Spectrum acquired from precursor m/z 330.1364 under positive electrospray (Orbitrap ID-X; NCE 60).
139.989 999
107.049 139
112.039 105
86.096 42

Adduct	[M+H]+
Formula	C18H20ClN3O
Smiles	c1cc(CN2CCCCC2)ccc1NC(=O)c1cccnc1Cl
